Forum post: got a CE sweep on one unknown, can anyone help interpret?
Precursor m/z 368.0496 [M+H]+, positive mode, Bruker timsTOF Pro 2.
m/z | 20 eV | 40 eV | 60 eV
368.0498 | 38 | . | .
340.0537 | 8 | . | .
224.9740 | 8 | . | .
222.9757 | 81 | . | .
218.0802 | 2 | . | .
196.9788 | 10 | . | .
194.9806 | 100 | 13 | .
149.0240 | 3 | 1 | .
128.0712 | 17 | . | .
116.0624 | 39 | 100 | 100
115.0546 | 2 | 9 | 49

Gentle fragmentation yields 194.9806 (C9H8Br+) as the main ion, while stronger fragmentation makes 116.0624 (C9H8+) the main ion.
{"fragments": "222.9757 C10H8BrO+; 194.9806 C9H8Br+; 128.0712 C6H10NO2+; 116.0624 C9H8+; 115.0546 C9H7+", "formula": "C16H18BrNO4", "smiles": "O=C(O)CC1CN(C(=O)C2(c3ccc(Br)cc3)CC2)CCO1", "name": "2-{4-[1-(4-bromophenyl)cyclopropanecarbonyl]morpholin-2-yl}acetic acid"}
